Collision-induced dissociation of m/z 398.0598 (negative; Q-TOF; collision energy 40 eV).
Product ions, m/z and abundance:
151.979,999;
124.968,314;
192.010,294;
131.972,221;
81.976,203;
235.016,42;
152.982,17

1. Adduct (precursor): [M-H]-
2. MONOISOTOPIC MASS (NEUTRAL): 399.0665
3. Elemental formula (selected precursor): C17H12F4N3O2S-
4. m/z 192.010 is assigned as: C7H5F3NS-
5. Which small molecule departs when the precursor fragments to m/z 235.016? C9H6FNO
6. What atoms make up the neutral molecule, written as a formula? C17H13F4N3O2S
7. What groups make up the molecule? amide, benzene ring, thiazole, trifluoromethyl, aryl fluoride
8. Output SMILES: CCC(NC(=O)c1cc(-c2ccccc2F)no1)c1nc(C(F)(F)F)cs1
9. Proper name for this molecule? 3-(2-fluorophenyl)-N-{1-[4-(trifluoromethyl)-1,3-thiazol-2-yl]propyl}-1,2-oxazole-5-carboxamide
